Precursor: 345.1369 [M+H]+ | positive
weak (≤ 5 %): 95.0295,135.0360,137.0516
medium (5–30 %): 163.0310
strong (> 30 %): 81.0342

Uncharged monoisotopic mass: 344.1285. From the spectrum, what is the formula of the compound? C17H17FN4O3. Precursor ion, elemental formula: C17H18FN4O3+. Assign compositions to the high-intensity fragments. 163.0310 C8H4FN2O+; 135.0360 C7H4FN2+; 95.0295 C6H4F+. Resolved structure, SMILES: c1cc(-c2noc(C(C)NC(=O)N(C)Cc3ccco3)n2)ccc1F. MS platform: Bruker timsTOF Pro 2. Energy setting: 60 eV.
